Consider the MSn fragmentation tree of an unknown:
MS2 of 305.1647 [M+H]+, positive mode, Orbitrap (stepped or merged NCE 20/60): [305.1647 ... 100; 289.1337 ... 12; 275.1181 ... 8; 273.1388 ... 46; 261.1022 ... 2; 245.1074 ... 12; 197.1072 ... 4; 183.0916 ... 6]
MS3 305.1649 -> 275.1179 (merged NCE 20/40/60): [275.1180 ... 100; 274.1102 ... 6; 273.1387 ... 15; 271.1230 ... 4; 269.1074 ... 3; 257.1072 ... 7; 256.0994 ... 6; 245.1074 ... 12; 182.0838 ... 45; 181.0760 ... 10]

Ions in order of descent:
C20H21N2O+ -(C2H6)-> C18H15N2O+
What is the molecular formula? C20H20N2O
Inferred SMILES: COc1ccccc1Nc1c2c(nc3ccccc13)CCCC2
